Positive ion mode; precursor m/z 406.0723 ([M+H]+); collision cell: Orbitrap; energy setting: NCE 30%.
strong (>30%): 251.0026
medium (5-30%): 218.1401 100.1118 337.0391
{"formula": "C19H17Cl2N3O3", "fragments": "337.0391 C17H15Cl2O3+, 251.0026 C13H9Cl2O+", "rdbe": "12", "class": "Benzenoids > Benzene and substituted derivatives > Diphenylethers", "name": "Difenoconazole", "smiles": "c1ncnn1CC1(c2ccc(Oc3ccc(Cl)cc3)cc2Cl)OCC(C)O1"}
